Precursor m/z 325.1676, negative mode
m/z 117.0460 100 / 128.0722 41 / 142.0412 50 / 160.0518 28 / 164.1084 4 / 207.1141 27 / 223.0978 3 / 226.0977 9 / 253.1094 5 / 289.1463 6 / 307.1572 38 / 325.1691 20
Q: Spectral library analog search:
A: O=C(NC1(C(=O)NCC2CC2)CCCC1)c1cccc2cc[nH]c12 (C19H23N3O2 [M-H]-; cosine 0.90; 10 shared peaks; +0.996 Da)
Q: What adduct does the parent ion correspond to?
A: [M-H]-
Q: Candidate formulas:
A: C10H24ClFN8O (+1.0 ppm), C18H22N4O2 (+1.8 ppm), C13H28FN2O4P (-6.7 ppm); 32 CHNOPSFCl formulas within 10 ppm
Q: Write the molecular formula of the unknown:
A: C18H22N4O2
Q: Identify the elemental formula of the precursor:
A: C18H21N4O2-
Q: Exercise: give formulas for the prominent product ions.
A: 307.1572 C18H19N4O-, 253.1094 C14H13N4O-, 226.0977 C13H12N3O-, 207.1141 C11H15N2O2-, 164.1084 C10H14NO-, 160.0518 C8H6N3O-, 142.0412 C8H4N3-, 117.0460 C7H5N2-
Q: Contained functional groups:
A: amide; benzene ring; pyrazole
Q: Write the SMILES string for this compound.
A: O=C(NC1(C(=O)NCC2CC2)CCCC1)c1cccc2cn[nH]c12
Q: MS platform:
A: Bruker timsTOF Pro 2
Q: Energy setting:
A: 40 eV
Q: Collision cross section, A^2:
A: 179.7
